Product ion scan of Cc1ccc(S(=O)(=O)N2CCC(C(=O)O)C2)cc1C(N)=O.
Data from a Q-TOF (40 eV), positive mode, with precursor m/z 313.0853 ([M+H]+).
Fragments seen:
68.050	6	C4H6N+
77.039	11	C6H5+
79.054	28
89.039	26	C7H5+
91.054	6	C7H7+
106.066	82	C7H8N+
107.049	9
117.034	99	C8H5O+
119.050	10	C8H7O+
134.060	100	C8H8NO+
135.045	17
150.056	14
186.093	4
198.021	6	C8H8NO3S+
215.119	8
278.048	4	C13H12NO4S+
